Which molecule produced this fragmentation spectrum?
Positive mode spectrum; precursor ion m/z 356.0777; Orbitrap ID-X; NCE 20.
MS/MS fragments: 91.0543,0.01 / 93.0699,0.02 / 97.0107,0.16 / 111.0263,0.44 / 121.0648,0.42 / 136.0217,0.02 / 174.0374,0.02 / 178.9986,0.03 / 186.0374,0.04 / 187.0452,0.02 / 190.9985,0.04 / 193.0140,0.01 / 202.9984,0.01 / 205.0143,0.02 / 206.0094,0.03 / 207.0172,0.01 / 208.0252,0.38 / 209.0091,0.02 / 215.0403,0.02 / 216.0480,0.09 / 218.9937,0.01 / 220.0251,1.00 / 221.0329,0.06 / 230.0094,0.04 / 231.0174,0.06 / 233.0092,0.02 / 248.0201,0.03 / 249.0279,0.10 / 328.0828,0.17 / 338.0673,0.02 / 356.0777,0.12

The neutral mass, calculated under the [M+H-H2O]+ assumption, is 356.0777 + 17.0033 = 373.0810 Da.
Elemental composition C19H19NO3S2 (+0.9 ppm, RDBE 11), picked from 66 formulas within 5 ppm.
Major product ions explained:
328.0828 C18H18NOS2+, loss of carbon monoxide (CO)
220.0251 C11H10NS2+, loss of C8H8O2
208.0252 C10H10NS2+, loss of C9H8O2
121.0648 C8H9O+, loss of C11H9NOS2
111.0263 C6H7S+, loss of C13H11NO2S
Which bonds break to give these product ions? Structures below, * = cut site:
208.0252 *NCC(*)(c1cccs1)c1cccs1
121.0648 *COc1ccccc1C
We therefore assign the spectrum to Cc1ccccc1OCC(=O)NCC(O)(c1cccs1)c1cccs1, a compound of formula C19H19NO3S2.
